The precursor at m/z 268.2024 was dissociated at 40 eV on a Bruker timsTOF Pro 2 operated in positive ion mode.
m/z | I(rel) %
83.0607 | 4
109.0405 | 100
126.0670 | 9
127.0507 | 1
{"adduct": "[M+H]+", "candidate_formulas": "C14H25N3O2 (+1.7 ppm), C11H26FN3O3 (-2.6 ppm), C9H26ClN7 (+4.9 ppm); 5 CHNOPSFCl formulas within 10 ppm", "formula": "C14H25N3O2", "fragments": "126.0670 C5H8N3O+; 109.0405 C5H5N2O+; 83.0607 C4H7N2+", "smiles": "c1nn(C(C)(C)C)c(C)c1C(=O)NC(C)(CC)CO"}
